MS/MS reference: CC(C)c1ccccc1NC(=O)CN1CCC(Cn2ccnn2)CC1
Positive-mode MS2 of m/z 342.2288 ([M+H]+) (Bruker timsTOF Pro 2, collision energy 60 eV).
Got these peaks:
High (>30%): 82.0658 [C5H8N+]; 106.0654 [C7H8N+]; 110.0968 [C7H12N+]; 118.0655 [C8H8N+]; 133.0888 [C9H11N+]; 148.1127 [C10H14N+] | Mid (5-30%): 98.0970 [C6H12N+]; 132.0812 [C9H10N+]
CCS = 191.9
